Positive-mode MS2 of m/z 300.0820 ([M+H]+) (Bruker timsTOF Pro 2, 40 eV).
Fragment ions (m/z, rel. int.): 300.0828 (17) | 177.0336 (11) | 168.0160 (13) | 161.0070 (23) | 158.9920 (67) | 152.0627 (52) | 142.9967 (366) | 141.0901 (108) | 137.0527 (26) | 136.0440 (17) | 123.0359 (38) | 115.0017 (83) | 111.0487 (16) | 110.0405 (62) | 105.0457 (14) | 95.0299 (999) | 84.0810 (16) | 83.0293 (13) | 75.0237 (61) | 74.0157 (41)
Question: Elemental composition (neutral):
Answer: C12H14FN3O3S
Question: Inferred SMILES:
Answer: CC(C)(C)c1nc(NS(=O)(=O)c2cccc(F)c2)no1
